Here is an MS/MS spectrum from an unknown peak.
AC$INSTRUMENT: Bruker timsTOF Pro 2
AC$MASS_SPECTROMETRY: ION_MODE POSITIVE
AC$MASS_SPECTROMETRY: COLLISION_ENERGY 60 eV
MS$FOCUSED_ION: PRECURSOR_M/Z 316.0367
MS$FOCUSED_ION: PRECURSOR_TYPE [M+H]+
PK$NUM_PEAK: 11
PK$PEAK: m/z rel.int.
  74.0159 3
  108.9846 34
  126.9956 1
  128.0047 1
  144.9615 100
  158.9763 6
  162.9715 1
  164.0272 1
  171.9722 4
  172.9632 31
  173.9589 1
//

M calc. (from [M+H]+): 316.0367 - 1.0073 = 315.0294 Da
10 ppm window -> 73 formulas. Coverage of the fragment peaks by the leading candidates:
C11H11Cl2N5O2 +1.4 ppm, 100%
C7H12ClFN5O4P -1.7 ppm, 100%
C10H11ClN5O3P +2.0 ppm, 99%
C7H9ClF3N7S +4.3 ppm, 97%
Result: C11H11Cl2N5O2 (+1.4 ppm, RDBE 8). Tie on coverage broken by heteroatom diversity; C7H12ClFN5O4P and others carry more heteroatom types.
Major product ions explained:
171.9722 C7H4Cl2N+, loss of C4H8N4O2
144.9615 C6H3Cl2+, loss of C5H9N5O2
108.9846 C6H2Cl+, loss of C5H10ClN5O2
These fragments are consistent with 3,5-dichloro-N-[2-methoxy-1-(1H-1,2,3,4-tetrazol-5-yl)ethyl]benzamide, C11H11Cl2N5O2 (COCC(NC(=O)c1cc(Cl)cc(Cl)c1)c1nnn[nH]1).
